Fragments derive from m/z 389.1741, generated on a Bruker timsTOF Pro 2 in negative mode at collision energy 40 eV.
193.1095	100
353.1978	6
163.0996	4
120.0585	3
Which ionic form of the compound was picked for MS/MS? [M+Cl]-
Which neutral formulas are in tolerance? C20H26N4O2 (-2.5 ppm), C12H28ClFN8O (-3.3 ppm), C14H31ClN4O4 (+3.7 ppm); 37 CHNOPSFCl formulas within 10 ppm
What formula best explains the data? C20H26N4O2
Annotate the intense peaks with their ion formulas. 353.1978 C20H25N4O2-; 193.1095 C9H13N4O-; 163.0996 C8H11N4-
Candidate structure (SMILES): C1COCC(Nc2ccncn2)C1NC(=O)CCc1ccc(C)cc1C
